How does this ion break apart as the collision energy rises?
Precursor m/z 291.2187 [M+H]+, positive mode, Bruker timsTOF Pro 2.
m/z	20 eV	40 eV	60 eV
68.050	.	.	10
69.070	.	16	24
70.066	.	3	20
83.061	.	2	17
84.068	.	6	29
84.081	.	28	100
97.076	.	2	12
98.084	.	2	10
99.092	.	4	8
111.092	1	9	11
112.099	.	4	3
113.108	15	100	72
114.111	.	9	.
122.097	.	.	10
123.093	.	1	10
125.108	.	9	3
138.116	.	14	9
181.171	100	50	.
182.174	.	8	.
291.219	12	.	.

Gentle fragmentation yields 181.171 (C11H21N2+) as the main ion, while stronger fragmentation makes 84.081 (C5H10N+) the main ion.
1. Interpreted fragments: 181.171 C11H21N2+, 138.116 C8H14N2+, 113.108 C6H13N2+, 111.092 C6H11N2+, 97.076 C5H9N2+, 84.081 C5H10N+, 84.068 C4H8N2+, 83.061 C4H7N2+
2. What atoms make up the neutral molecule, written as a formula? C16H26N4O
3. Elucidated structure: CC(c1nc(C2CC2)no1)N1CCN(CC=C(C)C)CC1
